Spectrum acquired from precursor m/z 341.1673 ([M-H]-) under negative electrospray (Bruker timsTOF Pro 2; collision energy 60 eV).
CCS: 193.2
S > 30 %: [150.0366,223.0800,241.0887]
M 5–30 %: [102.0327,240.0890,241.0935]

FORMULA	C20H23FN2O2
SMILES	Cc1ccc(F)cc1NC(=O)c1ccc(CN2CCOC(C)C2)cc1
